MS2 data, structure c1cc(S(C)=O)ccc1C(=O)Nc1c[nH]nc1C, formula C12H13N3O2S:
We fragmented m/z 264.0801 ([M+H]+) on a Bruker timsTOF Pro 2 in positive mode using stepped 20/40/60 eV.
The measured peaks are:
[76.0309,9]
[94.9956,3]
[96.0029,8]
[97.0108,3]
[104.0260,33]
[122.9902,3]
[123.9982,19]
[151.0216,3]
[151.9930,61]
[153.0003,42]
[153.9892,4]
[183.0797,2]
[201.0897,17]
[249.0571,100]
[264.0813,26]
Ion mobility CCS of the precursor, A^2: 173.4
